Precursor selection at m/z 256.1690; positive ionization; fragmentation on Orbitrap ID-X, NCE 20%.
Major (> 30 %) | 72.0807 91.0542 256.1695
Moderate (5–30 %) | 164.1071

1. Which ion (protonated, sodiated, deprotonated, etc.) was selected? [M]+
2. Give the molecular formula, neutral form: C17H22NO+
3. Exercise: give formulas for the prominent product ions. 164.1071 C10H14NO+; 91.0542 C7H7+; 72.0807 C4H10N+
4. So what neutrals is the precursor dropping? C7H8 (toluene) to 164.1071
5. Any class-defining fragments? 91.0542 = benzyl/tropylium
6. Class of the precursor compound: Benzenoids > Benzene and substituted derivatives > Phenylmethylamines
7. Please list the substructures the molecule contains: quaternary ammonium; benzene ring
8. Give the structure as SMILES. C[N+](C)(CCOc1ccccc1)Cc1ccccc1
9. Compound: Bephenium
